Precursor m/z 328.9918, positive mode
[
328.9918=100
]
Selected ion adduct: [M+H]+. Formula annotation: C15H9BrN2O2. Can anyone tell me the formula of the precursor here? C15H10BrN2O2+. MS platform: Orbitrap ID-X. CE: NCE 20.
